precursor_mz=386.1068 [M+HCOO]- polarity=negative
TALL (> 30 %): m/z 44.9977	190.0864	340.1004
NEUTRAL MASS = 341.1086
CANDIDATE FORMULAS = C19H19NO3S (+0.1 ppm), C7H19F4N7S2 (+1.9 ppm), C8H19ClF3N5O4 (+2.4 ppm), C13H25Cl2N3OS (-2.8 ppm), C10H20ClN5O6 (-4.7 ppm); 34 CHNOPSFCl formulas within 5 ppm
FORMULA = C19H19NO3S
FRAGMENTS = 340.1004 C19H18NO3S-, 190.0864 C11H12NO2-
SMILES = Cc1ccc(C(=O)NCC(O)c2cc(-c3ccco3)cs2)c(C)c1
INSTRUMENT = Orbitrap ID-X
COLLISION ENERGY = NCE 15%
